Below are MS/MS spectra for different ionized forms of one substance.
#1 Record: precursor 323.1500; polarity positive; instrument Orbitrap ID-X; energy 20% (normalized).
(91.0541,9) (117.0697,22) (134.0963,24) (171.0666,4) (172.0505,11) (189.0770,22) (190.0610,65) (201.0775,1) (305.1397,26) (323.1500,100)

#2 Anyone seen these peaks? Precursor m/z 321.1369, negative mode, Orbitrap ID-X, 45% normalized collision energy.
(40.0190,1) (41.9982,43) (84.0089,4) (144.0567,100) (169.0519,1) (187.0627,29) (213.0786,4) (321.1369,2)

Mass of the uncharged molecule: 322.1427 from 323.1500 as [M+H]+, 322.1442 from 321.1369 as [M-H]-.
Formula: C18H18N4O2
Fragments: from the [M+H]+ precursor, 305.1397 C18H17N4O+; 189.0770 C9H9N4O+; 172.0505 C9H6N3O+; 134.0963 C9H12N+; 117.0697 C9H9+
Smiles: O=C(NC(CO)Cc1ccccc1)c1cc(-c2ccccn2)n[nH]1
